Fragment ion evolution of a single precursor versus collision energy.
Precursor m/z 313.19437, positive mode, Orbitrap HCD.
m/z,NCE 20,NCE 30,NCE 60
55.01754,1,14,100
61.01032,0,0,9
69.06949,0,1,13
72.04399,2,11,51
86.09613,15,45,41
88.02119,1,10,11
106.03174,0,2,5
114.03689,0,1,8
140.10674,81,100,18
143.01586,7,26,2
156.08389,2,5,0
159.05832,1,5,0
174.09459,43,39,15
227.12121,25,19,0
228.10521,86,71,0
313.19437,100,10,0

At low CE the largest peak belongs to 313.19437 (C16H29N2O2S+); by high CE, 55.01754 (C3H3O+) is largest.
Which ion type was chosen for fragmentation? [M+H]+. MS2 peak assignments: 228.10521 C11H18NO2S+; 227.12121 C11H19N2OS+; 174.09459 C8H16NOS+; 143.01586 C6H7O2S+; 140.10674 C8H14NO+; 88.02119 C3H6NS+; 86.09613 C5H12N+; 72.04399 C3H6NO+. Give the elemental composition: C16H28N2O2S. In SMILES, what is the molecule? C1CCC(NC(=O)CCSCCC(=O)NC2CCCC2)C1.
